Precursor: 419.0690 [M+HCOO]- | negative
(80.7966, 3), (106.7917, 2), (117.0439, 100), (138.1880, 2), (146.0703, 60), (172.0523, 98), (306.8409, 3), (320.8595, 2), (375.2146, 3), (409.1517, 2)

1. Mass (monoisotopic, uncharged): 374.0701
2. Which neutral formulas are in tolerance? C16H14F4N2O2S (-1.1 ppm), C21H11FN2O4 (+1.4 ppm), C18H16Cl2N4O (+1.8 ppm), C21H12ClFN4 (-7.1 ppm), C17H13F2N4O2P (-9.7 ppm); 177 CHNOPSFCl formulas within 10 ppm
3. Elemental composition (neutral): C18H16Cl2N4O
4. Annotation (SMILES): O=C(NCc1ccn2ccnc2c1)N1CCc2cc(Cl)cc(Cl)c2C1
5. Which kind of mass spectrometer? Bruker timsTOF Pro 2
6. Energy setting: 40 eV
7. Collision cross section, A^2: 278.9
